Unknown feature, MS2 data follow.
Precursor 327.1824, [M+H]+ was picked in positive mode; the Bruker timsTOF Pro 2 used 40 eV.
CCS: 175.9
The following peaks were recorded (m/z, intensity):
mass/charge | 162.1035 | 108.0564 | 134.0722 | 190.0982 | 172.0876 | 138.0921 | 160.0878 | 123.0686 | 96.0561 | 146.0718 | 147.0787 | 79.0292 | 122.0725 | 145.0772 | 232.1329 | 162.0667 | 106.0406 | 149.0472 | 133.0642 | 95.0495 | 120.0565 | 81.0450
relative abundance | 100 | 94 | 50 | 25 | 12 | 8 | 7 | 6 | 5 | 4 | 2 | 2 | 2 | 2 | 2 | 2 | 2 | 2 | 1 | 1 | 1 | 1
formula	C18H22N4O2
rdbe	10
smiles	COc1ccccc1N(C)C(=O)C1CCN(c2ncccn2)CC1
